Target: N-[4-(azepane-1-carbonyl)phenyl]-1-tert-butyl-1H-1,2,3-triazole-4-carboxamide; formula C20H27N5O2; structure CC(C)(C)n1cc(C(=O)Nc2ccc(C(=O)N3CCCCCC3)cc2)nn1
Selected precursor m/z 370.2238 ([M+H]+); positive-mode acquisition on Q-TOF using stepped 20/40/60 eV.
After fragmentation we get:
30-100%:
314.1625 [C16H20N5O2+]; 370.2250 [C20H28N5O2+]
5-30%:
229.1345 [C14H17N2O+]; 245.1295 [C14H17N2O2+]; 130.0298 [C8H4NO+]; 146.0249 [C8H4NO2+]; 258.1612; 187.0512 [C10H7N2O2+]; 159.0560 [C9H7N2O+]; 203.1317 [C11H15N4+]; 215.0571 [C10H7N4O2+]; 120.0449 [C7H6NO+]; 131.0610 [C8H7N2+]
0-5%:
121.0310; 126.0918 [C7H12NO+]; 102.0341 [C7H4N+]; 132.0492; 286.1560; 104.0263; 98.0967 [C6H12N+]
Ion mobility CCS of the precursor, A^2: 205.6
